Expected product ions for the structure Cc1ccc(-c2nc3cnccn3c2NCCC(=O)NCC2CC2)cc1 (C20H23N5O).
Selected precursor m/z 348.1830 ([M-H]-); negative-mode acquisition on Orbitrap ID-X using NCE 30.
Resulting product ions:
- [41.003,2]
- [58.029,9]
- [112.076,100]
- [223.099,22]
- [235.099,4]
- [251.130,2]
- [348.184,3]
